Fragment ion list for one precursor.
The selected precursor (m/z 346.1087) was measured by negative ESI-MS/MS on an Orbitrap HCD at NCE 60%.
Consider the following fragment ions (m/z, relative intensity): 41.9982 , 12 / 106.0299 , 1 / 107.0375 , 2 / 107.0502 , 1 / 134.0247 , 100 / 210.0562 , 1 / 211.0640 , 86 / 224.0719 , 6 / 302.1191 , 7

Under [M-H]-, neutral M equals 346.1087 + 1.0073 = 347.1160 Da.
Mass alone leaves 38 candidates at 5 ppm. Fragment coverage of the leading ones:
C21H17NO4 +0.6 ppm, 100%
C14H17N7O2S -1.3 ppm, 100%
C11H15F2N7O4 +1.8 ppm, 100%
Parsimony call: C21H17NO4 (+0.6 ppm, RDBE 14) beats C14H17N7O2S, which covers the fragments equally but needs more heteroatom kinds.
Top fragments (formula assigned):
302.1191 C20H16NO2-, loss of carbon dioxide (CO2)
224.0719 C14H10NO2-, loss of C7H6O2
211.0640 C13H9NO2-, loss of C8H7O2
134.0247 C7H4NO2-, loss of C14H12O2
41.9982 CNO-, loss of C20H16O3; cyanate
Correct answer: O(c1ccc(C)cc1)c1ccc(NC(=O)c2ccccc2C(=O)O)cc1 with formula C21H17NO4
